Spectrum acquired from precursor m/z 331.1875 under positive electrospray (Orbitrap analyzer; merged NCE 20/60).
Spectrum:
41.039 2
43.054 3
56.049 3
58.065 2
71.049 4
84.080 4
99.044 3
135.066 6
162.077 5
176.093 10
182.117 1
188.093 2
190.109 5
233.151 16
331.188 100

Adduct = [M+H]+
Neutral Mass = 330.1804
Precursor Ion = C16H23N6O2+
Fragments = 233.151 C11H17N6+, 190.109 C9H12N5+, 176.093 C8H10N5+, 162.077 C7H8N5+, 135.066 C6H7N4+
Formula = C16H22N6O2
Rdbe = 9
Groups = amide
Smiles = Cc1nnc2ccc(N3CCCN(C(=O)C4CCOC4)CC3)nn12
